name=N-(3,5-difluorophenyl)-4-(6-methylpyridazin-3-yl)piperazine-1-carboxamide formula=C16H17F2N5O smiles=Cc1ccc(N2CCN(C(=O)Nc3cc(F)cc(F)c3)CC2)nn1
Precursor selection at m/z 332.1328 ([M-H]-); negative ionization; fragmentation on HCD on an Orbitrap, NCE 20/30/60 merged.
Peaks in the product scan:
93.0453 2 C5H5N2-
108.0561 33 C5H6N3-
128.0310 23 C6H4F2N-
154.0103 4
177.1137 100 C9H13N4-
203.0928 2 C10H11N4O-
254.1286 3
332.1316 68 C16H16F2N5O-
